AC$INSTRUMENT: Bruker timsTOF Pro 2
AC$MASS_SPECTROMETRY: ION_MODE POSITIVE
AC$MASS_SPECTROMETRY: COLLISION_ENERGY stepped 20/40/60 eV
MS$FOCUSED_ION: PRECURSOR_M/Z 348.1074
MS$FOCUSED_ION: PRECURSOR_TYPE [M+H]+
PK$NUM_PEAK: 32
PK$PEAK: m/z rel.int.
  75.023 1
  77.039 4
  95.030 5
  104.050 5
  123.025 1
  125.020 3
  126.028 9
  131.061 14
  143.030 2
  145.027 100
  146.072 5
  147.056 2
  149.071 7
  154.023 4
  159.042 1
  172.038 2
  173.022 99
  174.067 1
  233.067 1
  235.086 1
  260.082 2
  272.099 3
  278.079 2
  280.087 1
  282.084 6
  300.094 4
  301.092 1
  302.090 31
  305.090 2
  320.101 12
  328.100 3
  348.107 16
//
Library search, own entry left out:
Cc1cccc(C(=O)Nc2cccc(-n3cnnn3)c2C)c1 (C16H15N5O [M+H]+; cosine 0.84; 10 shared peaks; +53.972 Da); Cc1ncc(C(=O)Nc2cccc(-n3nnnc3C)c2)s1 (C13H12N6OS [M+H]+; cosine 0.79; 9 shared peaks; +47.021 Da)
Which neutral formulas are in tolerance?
C11H18FN7OS2 (+0.9 ppm), C16H12F3N5O (+2.1 ppm), C12H17F4NO6 (+2.7 ppm), C12H20F3NO5S (-3.8 ppm); 80 CHNOPSFCl formulas within 10 ppm
Elemental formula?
C16H12F3N5O
Label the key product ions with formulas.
173.022 C8H4F3O+; 145.027 C7H4F3+; 104.050 C7H6N+; 77.039 C6H5+
Any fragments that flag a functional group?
77.039 = phenyl
Structure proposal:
Cc1ccc(-n2cnnn2)cc1NC(=O)c1ccc(C(F)(F)F)cc1
